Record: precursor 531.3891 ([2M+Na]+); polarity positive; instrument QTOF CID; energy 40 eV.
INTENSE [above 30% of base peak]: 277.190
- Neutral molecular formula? C14H26N2O2
- Fragment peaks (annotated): 277.190 C14H26N2NaO2+
